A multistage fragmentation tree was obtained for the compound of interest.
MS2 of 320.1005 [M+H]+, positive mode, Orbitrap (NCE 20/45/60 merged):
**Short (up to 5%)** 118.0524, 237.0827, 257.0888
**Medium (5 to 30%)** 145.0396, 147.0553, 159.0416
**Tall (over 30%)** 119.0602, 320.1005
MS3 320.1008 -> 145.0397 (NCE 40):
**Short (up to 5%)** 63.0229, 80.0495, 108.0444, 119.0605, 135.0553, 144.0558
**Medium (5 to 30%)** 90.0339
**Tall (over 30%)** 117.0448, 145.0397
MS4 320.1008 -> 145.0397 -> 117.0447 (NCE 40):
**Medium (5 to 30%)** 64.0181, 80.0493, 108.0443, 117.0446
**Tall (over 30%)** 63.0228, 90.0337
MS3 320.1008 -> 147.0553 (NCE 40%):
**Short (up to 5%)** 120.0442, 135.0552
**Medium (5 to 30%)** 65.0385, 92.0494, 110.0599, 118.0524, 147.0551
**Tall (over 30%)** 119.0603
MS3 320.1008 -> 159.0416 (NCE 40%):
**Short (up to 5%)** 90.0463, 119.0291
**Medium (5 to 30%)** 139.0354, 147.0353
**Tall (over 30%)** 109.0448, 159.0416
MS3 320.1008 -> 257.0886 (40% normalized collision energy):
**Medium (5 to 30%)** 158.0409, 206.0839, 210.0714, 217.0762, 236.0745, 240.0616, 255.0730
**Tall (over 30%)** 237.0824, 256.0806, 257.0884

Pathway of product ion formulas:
C16H13F3N3O+ -(C8H8F3N)-> C8H5N2O+ -(CO)-> C7H5N2+
C16H13F3N3O+ -(C8H6F3N)-> C8H7N2O+
C16H13F3N3O+ -(C8H7N3O)-> C8H6F3+
{"formula": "C16H12F3N3O", "name": "N-{[3-(TRIFLUOROMETHYL)PHENYL]METHYL}-1H-PYRROLO[2,3-B]PYRIDINE-3-CARBOXAMIDE", "smiles": "O=C(NCc1cccc(C(F)(F)F)c1)c1c[nH]c2ncccc12"}
